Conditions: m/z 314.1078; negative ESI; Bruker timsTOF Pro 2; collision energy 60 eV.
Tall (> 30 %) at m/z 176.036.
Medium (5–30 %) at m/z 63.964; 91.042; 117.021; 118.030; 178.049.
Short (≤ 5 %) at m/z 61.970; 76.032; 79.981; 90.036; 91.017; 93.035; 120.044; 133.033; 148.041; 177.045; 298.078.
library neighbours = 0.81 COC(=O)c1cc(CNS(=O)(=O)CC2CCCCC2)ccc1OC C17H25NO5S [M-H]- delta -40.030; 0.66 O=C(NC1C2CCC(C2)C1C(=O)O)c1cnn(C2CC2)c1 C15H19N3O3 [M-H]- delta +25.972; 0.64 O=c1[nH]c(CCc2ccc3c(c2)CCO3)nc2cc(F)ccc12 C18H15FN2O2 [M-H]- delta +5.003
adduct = [M-H]-
formula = C14H21NO5S
fragments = 178.049 C9H8NO3-, 176.036 C9H6NO3-, 79.981 H2NO2S-, 63.964 O2S-, 61.970 NOS-
smiles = CCCCS(=O)(=O)NCc1ccc(OC)c(C(=O)OC)c1
name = methyl 5-[(butane-1-sulfonamido)methyl]-2-methoxybenzoate
